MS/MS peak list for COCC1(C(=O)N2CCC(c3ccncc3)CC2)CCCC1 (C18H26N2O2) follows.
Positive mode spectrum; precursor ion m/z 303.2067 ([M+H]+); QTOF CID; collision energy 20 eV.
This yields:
81.071 29 C6H9+
113.097 75 C7H13O+
141.092 7 C8H13O2+
189.103 4 C11H13N2O+
271.181 12 C17H23N2O+
303.208 100 C18H27N2O2+
